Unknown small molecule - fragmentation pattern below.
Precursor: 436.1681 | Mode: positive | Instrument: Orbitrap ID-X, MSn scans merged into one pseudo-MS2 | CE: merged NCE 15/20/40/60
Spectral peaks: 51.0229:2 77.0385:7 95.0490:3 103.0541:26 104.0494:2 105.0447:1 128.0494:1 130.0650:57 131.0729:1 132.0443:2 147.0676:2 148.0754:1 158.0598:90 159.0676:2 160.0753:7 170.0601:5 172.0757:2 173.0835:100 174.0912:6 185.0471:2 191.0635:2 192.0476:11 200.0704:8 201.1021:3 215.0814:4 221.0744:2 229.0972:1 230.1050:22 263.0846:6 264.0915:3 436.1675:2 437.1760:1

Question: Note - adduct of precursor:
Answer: [M]+
Question: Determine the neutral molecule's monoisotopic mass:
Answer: 436.1681
Question: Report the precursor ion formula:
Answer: C22H24N6O2S+
Question: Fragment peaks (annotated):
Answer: 200.0704 C12H10NO2+; 173.0835 C11H11NO+; 158.0598 C10H8NO+; 130.0650 C9H8N+; 103.0541 C8H7+
Question: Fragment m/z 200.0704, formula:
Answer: C12H10NO2+
Question: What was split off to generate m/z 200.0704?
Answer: C10H14N5S
Question: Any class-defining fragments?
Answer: 130.0650 = indolylmethyl (quinolinium); 77.0385 = phenyl
Question: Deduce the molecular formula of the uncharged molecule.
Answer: C22H24N6O2S
Question: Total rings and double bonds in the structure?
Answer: 14
Question: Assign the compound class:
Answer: Azoles / Tetrazoles
Question: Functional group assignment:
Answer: amide, methoxy, thioether, benzene ring, indole
Question: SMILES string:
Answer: CCc1ccccc1-n1nnnc1SCC(=O)NCCc1c[nH]c2cc(OC)ccc12
